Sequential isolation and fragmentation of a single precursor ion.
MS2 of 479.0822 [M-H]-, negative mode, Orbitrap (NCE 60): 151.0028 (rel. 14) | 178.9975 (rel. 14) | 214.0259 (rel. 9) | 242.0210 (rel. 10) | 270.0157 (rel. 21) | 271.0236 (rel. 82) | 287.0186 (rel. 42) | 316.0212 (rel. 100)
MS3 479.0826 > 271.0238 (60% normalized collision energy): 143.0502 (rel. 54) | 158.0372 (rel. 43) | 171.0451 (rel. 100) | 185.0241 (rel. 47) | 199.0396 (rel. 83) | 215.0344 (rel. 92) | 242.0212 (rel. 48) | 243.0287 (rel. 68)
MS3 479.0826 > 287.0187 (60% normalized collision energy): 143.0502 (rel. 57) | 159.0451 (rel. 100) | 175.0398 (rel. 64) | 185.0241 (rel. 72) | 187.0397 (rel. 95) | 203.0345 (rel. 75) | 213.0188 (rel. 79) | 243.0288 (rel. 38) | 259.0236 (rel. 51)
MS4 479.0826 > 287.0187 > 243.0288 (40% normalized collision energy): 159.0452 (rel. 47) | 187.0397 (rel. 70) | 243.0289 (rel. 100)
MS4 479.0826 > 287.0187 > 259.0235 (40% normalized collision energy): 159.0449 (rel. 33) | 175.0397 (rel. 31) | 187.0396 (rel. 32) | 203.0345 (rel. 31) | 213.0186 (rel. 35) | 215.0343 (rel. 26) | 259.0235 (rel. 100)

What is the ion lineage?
C21H19O13- -(C7H12O7)-> C14H7O6-
C21H19O13- -(C7H12O6)-> C14H7O7- -(CO2)-> C13H7O5-
C21H19O13- -(C7H12O6)-> C14H7O7- -(CO)-> C13H7O6-
formula: C21H20O13
class: Flavonoids / Flavonoid glycosides
np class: Shikimates and Phenylpropanoids > Flavonoids > Flavonols
smiles: O=c1c(OC2OC(CO)C(O)C(O)C2O)c(-c2cc(O)c(O)c(O)c2)oc2cc(O)cc(O)c12
name: myricetin-3-O-hexoside
reported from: Betula pubescens, Betula pendula, among others
